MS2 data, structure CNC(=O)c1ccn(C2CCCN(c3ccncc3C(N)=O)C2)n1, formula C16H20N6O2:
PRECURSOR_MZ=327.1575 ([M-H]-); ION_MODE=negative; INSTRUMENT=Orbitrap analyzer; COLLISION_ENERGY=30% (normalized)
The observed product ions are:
> 30 %: m/z 136.051
5–30 %: m/z 124.051 [C5H6N3O-], 118.041 [C6H4N3-], 67.030 [C3H3N2-], 41.998 [CNO-], 178.098, 148.051 [C7H6N3O-]
≤ 5 %: m/z 146.035 [C7H4N3O-]
